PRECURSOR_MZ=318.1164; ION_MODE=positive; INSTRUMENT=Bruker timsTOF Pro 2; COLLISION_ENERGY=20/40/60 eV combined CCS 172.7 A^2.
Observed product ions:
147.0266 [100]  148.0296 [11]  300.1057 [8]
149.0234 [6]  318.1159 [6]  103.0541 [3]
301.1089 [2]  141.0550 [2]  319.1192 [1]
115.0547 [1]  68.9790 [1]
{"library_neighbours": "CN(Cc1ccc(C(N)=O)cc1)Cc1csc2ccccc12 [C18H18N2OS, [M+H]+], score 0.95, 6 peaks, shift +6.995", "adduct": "[M+H]+", "formula": "C17H19NO3S", "fragments": "300.1057 C17H18NO2S+, 149.0234 C8H5O3+, 147.0266 C9H7S+", "groups": "carboxylic acid; amide; benzene ring; thiophene", "smiles": "CN(Cc1csc2ccccc12)C(=O)C1CCC(C(=O)O)C1", "name": "rac-(1R,3S)-3-{[(1-benzothiophen-3-yl)methyl](methyl)carbamoyl}cyclopentane-1-carboxylic acid"}
